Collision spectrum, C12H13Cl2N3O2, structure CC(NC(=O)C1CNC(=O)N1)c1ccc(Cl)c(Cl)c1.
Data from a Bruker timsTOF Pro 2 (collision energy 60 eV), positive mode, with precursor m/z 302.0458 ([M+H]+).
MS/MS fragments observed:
"m/z","INTENSITY (%)"
"75.024","3"
"85.040","5"
"101.039","40"
"102.047","100"
"103.056","8"
"129.045","5"
"137.016","23"
"138.024","14"
"160.097","7"
CCS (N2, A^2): 175.3
